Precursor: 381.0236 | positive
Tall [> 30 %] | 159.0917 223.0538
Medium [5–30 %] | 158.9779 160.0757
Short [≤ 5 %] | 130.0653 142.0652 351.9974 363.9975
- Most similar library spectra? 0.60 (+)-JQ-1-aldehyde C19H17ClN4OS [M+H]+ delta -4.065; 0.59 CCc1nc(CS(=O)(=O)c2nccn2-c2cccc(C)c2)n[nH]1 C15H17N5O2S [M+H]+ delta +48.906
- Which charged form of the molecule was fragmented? [M+H]+
- Formula: C15H13ClN4O2S2
- If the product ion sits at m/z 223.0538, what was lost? C5H3ClN2S
- Do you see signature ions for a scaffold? 130.0653 = indolylmethyl (quinolinium)
- SMILES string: NCCc1cn(S(=O)(=O)c2c(Cl)nc3sccn23)c2ccccc12
- Instrument: Orbitrap ID-X
- Which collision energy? 15% (normalized)
